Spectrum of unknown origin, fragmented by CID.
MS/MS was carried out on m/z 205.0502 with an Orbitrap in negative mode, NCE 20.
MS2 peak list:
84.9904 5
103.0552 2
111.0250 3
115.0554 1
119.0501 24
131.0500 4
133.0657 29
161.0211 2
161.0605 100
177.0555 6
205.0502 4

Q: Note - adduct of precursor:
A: [M-H]-
Q: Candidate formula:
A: C11H10O4
Q: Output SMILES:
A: COc1cccc2c(C)c(C(=O)O)oc12
